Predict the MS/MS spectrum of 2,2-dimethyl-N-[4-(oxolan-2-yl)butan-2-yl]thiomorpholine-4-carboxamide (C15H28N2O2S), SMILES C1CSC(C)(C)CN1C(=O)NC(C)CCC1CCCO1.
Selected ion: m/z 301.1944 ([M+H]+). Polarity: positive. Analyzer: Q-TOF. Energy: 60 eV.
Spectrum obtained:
dominant (>30%):
87.0266 [C4H7S+], 72.0811 [C4H10N+]
intermediate (5-30%):
132.0848 [C6H14NS+], 115.0579 [C6H11S+], 109.1024 [C8H13+], 84.0812 [C5H10N+], 81.0700 [C6H9+], 79.0545 [C6H7+], 71.0498 [C4H7O+], 67.0548 [C5H7+]
minor (<5%):
104.0169 [C3H6NOS+], 102.0380 [C4H8NS+], 91.0549 [C7H7+], 85.0649 [C5H9O+], 65.0387 [C5H5+], 61.0107 [C2H5S+]
Ion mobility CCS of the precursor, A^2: 173.6
